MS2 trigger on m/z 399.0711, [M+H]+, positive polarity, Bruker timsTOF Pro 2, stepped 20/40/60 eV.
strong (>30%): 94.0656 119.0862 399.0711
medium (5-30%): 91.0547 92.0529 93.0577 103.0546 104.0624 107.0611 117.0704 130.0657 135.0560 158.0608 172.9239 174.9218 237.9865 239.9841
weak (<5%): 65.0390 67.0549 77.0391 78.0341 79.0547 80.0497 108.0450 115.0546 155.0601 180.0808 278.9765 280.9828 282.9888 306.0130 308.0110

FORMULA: C20H19BrN2O2
SMILES: CCc1ccc(CN(Cc2cccnc2)C(=O)c2ccc(Br)o2)cc1
